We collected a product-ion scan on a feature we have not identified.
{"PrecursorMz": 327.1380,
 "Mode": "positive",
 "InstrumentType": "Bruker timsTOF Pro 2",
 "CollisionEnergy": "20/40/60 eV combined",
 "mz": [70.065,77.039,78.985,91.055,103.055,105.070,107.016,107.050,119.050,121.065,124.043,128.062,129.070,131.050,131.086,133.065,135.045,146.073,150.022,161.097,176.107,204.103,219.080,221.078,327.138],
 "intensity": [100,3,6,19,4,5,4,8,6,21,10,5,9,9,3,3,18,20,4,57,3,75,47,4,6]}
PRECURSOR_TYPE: [M+H]+
Give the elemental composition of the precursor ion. C15H23N2O4S+
Which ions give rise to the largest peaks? 219.080 C8H15N2O3S+, 204.103 C12H14NO2+, 161.097 C11H13O+, 121.065 C8H9O+, 70.065 C4H8N+
Which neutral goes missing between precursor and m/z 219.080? C7H8O
Diagnostic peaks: 91.055 = benzyl/tropylium, 70.065 = pyrrolinium (proline/pyrrolidine immonium)
Which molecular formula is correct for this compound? C15H22N2O4S
Assigned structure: COc1ccc(C2CCCN2C(=O)NCCS(C)(=O)=O)cc1
